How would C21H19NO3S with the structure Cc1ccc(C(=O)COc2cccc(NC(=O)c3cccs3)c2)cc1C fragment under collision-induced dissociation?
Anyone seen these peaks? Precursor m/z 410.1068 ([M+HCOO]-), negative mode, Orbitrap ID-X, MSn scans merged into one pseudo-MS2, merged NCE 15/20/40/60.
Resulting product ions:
|m/z|intensity|
|:---|:---|
|41.9982|104|
|82.9957|1000|
|92.0502|147|
|118.0296|57|
|133.0655|121|
|134.0242|534|
|184.0395|94|
|216.0115|348|
|217.0195|310|
|236.1072|89|
|280.0968|142|
|364.0998|875|
